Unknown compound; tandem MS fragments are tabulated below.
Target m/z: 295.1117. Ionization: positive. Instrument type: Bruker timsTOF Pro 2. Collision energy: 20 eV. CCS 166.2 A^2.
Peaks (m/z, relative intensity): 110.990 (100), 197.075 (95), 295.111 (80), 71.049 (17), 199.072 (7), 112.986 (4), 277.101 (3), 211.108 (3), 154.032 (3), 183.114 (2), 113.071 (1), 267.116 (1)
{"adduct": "[M+H]+", "formula": "C14H18N2O3S", "smiles": "O=C(c1cccs1)N1CCN(C(=O)C2CCCO2)CC1"}
